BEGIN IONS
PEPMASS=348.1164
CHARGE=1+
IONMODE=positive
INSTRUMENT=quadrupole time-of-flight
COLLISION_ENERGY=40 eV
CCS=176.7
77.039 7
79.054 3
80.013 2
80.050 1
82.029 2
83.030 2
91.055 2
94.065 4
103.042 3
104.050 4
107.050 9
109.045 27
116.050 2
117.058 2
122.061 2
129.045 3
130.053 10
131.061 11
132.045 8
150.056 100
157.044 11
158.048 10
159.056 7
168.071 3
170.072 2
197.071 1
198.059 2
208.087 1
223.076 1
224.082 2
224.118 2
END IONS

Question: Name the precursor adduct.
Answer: [M+H]+
Question: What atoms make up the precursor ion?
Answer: C17H16F2N3O3+
Question: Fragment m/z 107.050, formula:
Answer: C7H7O+
Question: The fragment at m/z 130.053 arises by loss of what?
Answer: C9H10F2NO3
Question: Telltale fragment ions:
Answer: 77.039 = phenyl
Question: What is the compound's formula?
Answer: C17H15F2N3O3
Question: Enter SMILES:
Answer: FC(F)Oc1ccccc1Cc1noc(-c2noc3c2CCCC3)n1
